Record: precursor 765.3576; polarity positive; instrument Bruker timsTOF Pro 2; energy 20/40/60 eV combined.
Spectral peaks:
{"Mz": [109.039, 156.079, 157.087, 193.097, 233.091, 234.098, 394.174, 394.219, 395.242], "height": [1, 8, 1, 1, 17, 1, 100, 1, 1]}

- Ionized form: [2M+Na]+
- Precursor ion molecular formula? C40H50N6NaO8+
- Which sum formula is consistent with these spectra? C20H25N3O4
- What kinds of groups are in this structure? carboxylic acid, amide, benzene ring, pyrazole
- SMILES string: C(C)(C(=O)O)N(Cc1ccccc1)C(=O)c1cnn(C2CCOCC2)c1C
